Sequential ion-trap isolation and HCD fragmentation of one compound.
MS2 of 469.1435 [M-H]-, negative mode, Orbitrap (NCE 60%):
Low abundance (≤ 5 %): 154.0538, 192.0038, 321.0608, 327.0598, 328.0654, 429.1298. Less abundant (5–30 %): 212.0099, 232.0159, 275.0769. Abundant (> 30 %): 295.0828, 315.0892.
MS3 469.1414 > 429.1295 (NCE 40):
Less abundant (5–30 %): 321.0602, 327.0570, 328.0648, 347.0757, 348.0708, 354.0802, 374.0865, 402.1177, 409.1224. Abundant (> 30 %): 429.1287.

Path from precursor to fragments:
C23H20F3N6S- -(F2H2)-> C23H18FN6S-
formula	C23H21F3N6S
class	Organoheterocyclic compounds / Thienopyrimidines
smiles	N#Cc1cc2cc(CN3CCC(Nc4ncnc5sc(CC(F)(F)F)cc45)CC3)ccc2[nH]1
